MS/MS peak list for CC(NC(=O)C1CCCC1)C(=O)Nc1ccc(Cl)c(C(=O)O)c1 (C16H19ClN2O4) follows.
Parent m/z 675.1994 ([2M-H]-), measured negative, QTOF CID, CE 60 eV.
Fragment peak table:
strong (>30%): 257.130 [C15H17N2O2-]
medium (5-30%): 161.072 [C9H9N2O-] 166.086 [C9H12NO2-]
weak (<5%): 126.012 [C6H5ClN-]
